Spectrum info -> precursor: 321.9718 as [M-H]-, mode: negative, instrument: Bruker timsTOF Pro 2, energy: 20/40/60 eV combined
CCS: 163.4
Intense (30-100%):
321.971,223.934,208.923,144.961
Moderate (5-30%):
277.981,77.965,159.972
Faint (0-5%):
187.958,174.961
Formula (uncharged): C11H11Cl2NO4S. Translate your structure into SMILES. O=C(O)C1CC(NS(=O)(=O)c2cccc(Cl)c2Cl)C1.
